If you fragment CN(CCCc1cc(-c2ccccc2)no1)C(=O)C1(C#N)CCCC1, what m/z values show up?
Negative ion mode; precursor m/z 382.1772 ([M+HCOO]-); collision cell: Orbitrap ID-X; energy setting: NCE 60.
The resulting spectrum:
144.0813|1.000 "C10H10N-"
172.0762|0.883 "C11H10NO-"
41.9981|0.334 "CNO-"
96.0450|0.283 "C5H6NO-"
68.0501|0.123 "C4H6N-"
157.0526|0.114 "C10H7NO-"
215.0817|0.099 "C12H11N2O2-"
296.1391|0.062 "C17H18N3O2-"
